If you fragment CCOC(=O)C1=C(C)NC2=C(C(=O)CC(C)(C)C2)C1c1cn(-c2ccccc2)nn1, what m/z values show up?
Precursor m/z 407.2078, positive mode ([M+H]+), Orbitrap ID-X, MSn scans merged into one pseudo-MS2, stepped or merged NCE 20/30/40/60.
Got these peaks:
> 30 %	277.0971; 333.1594; 361.1652
5–30 %	118.0649; 146.0711; 150.0548; 178.0498; 188.1068; 216.1018; 220.0995; 230.1175; 234.1124; 249.1021; 262.1436; 276.1594; 407.2075
